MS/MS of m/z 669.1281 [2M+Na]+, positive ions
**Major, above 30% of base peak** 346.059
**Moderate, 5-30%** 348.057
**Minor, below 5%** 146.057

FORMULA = C12H13N5O4S
SMILES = Cc1c([N+](=O)[O-])cccc1S(=O)(=O)N1CCCn2ncnc21
INSTRUMENT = Bruker timsTOF Pro 2
COLLISION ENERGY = stepped 20/40/60 eV
CCS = 240.3
